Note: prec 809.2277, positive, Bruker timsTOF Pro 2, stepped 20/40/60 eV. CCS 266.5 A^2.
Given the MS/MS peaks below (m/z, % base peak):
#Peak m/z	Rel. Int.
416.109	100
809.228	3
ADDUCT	[2M+Na]+
NEUTRAL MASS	393.1188
FORMULA	C20H18F3NO4
